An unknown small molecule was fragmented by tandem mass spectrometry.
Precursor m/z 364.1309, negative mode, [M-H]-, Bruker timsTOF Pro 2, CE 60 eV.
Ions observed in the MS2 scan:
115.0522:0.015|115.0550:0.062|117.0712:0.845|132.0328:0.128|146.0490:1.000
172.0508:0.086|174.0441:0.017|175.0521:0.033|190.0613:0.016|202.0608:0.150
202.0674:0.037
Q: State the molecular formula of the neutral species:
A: C20H19N3O4
Q: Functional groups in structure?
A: carboxylic acid; amide; benzene ring; pyrrolidine; imidazole
Q: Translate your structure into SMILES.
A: Cn1c(=O)[nH]c2ccc(C(=O)N3CC(C(=O)O)C(c4ccccc4)C3)cc21
